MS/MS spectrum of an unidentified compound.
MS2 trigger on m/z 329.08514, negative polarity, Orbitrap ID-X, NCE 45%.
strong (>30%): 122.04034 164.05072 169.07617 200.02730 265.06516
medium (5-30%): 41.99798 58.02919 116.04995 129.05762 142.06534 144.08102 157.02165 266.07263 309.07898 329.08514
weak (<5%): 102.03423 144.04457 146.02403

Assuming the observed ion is [M-H]-, M is 329.08514 + 1.0073 = 330.0924 Da.
Accurate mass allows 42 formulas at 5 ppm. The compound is C18H16ClFN2O (-3.3 ppm, 11 rings plus double bonds).
Assign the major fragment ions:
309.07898 C18H14ClN2O-, loss of hydrogen fluoride (FH)
169.07617 C11H9N2-, loss of C7H6ClFO
144.08102 C10H10N-, loss of C8H5ClFNO
142.06534 C10H8N-, loss of C8H7ClFNO
122.04034 C7H5FN-, loss of C11H10ClNO
58.02919 C2H4NO-, loss of C16H11ClFN
41.99798 CNO-, loss of C17H15ClFN; cyanate
Fragment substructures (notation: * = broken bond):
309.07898 *c1ccc(CNC(=O)CCc2ccc3[nH]ccc3c2)cc1Cl
144.08102 *CCc1ccc2[nH]ccc2c1
142.06534 *CCc1ccc2[nH]ccc2c1
122.04034 *NCc1ccc(F)c(*)c1
Top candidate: N-[(3-CHLORO-4-FLUOROPHENYL)METHYL]-3-(1H-INDOL-5-YL)PROPANAMIDE, C18H16ClFN2O, SMILES O=C(CCc1ccc2[nH]ccc2c1)NCc1ccc(F)c(Cl)c1
